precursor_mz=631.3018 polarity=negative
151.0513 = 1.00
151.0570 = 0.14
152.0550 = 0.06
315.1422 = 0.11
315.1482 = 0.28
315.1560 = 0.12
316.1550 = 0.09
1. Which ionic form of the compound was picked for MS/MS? [2M-H]-
2. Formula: C16H20N4O3
3. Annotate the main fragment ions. 315.1482 C16H19N4O3-; 151.0513 C7H7N2O2-
4. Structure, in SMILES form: C(=O)(NCc1c(CC)c(CC)n[nH]c1=O)c1cc(C)cc(O)n1
5. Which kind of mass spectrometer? Bruker timsTOF Pro 2
6. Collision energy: 40 eV
7. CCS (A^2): 240.2
